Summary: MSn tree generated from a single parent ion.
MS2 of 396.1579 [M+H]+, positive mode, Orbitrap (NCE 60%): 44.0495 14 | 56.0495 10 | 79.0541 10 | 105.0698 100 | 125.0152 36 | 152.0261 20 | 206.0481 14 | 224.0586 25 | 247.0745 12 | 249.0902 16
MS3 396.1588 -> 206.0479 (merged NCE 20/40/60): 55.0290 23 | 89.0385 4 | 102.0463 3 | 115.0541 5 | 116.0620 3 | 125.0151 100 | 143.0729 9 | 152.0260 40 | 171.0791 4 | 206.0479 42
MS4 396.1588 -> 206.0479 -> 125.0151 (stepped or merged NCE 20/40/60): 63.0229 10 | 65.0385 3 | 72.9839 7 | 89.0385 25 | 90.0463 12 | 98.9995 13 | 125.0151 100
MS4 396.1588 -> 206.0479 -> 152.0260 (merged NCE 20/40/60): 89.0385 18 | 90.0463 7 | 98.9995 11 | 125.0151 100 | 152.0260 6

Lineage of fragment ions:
C21H23ClN5O+ -(C11H14N2O)-> C10H9ClN3+ -(C3H3N3)-> C7H6Cl+
C21H23ClN5O+ -(C11H14N2O)-> C10H9ClN3+ -(C2H2N2)-> C8H7ClN+
1. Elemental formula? C21H22ClN5O
2. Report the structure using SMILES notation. CC(NC(=O)N1CCn2c(Cc3ccccc3Cl)nnc2C1)c1ccccc1
